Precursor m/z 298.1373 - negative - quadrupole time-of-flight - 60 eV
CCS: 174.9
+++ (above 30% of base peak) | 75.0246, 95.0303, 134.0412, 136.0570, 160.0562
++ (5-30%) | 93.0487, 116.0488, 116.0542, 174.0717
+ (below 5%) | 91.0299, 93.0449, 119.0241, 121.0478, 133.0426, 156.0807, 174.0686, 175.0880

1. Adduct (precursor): [M-H]-
2. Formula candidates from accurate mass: C14H19F2N3O2 (+0.1 ppm), C17H18FN3O (+4.0 ppm), C20H17N3 (+7.8 ppm), C13H27Cl2NO2 (+9.0 ppm); 26 CHNOPSFCl formulas within 10 ppm
3. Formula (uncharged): C17H18FN3O
4. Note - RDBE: 10
5. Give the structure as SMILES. CC1CC(c2cccc(F)c2)N(C(=O)Nc2cccnc2)C1
6. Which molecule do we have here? 2-(3-fluorophenyl)-4-methyl-N-(pyridin-3-yl)pyrrolidine-1-carboxamide
